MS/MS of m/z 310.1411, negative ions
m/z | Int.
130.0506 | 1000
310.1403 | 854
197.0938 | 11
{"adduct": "[M-H]-", "formula": "C14H21N3O5", "groups": "carboxylic acid; amide; morpholine", "smiles": "c1(CCCC(=O)N2CCOC(C(=O)O)C2)nc(CCC)no1", "name": "4-[4-(3-propyl-1,2,4-oxadiazol-5-yl)butanoyl]morpholine-2-carboxylic acid", "instrument": "Bruker timsTOF Pro 2", "collision_energy": "20 eV", "ccs": "189.4"}
